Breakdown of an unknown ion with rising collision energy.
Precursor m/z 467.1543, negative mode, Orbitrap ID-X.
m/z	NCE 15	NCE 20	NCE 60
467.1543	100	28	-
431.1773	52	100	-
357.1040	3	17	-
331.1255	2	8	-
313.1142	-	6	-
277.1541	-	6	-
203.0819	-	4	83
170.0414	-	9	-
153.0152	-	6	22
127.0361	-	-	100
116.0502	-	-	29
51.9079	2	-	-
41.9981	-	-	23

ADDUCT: [M+Cl]-
FRAGMENTS: 431.1773 C23H25F2N2O4-; 203.0819 C11H11N2O2-; 153.0152 C8H3F2O-; 127.0361 C7H5F2-; 116.0502 C8H6N-; 41.9981 CNO-
FORMULA: C23H26F2N2O4
CLASS: Organic acids and derivatives > Carboxylic acids and derivatives > Amino acids, peptides, and analogues
SMILES: CC(NC(=O)Cc1cc(F)cc(F)c1)C(=O)NC(C(=O)OC(C)(C)C)c1ccccc1
NAME: dapt
